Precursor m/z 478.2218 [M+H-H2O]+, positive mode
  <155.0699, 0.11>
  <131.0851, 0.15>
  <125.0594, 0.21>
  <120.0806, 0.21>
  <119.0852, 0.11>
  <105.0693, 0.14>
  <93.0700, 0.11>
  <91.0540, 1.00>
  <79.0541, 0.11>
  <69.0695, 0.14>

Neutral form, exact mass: 495.2257
So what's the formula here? C28H33NO7
What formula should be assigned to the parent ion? C28H32NO6+
Major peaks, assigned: 120.0806 C8H10N+, 119.0852 C9H11+, 105.0693 C8H9+, 93.0700 C7H9+, 91.0540 C7H7+, 79.0541 C6H7+, 69.0695 C5H9+
Going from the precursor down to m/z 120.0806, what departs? C20H22O6
Characteristic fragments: 91.0540 = benzyl/tropylium
In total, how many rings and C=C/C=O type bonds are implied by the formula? 13
What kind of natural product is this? Alkaloids > Pseudoalkaloids > Cytochalasan alkaloids
Enter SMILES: CC1CC=CC2C3OC3(C)C(C)C3C(Cc4ccccc4)NC(=O)C23OC(=O)OC=CC(C)(O)C1=O
Has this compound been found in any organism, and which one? Mariannaea elegans, Aspergillus flavipes, Aspergillus clavatus and others
Which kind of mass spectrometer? Orbitrap ID-X
Collision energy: NCE 60
